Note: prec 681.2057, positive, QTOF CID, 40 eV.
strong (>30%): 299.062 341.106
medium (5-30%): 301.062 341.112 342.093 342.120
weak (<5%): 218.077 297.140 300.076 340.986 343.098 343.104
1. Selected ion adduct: [2M+H]+
2. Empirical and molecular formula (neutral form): C14H17FN4O3S
3. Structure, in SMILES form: CC(C)NS(=O)(=O)c1ccc(F)c(C(=O)Nc2cnn(C)c2)c1
